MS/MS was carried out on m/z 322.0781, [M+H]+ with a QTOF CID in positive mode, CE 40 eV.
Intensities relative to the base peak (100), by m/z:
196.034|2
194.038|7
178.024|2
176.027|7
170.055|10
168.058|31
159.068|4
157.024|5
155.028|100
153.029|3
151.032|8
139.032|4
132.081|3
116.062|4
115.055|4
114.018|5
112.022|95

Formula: C15H16ClN3OS
Smiles: O=C(NCCc1nccs1)N1CCc2c(Cl)cccc2C1
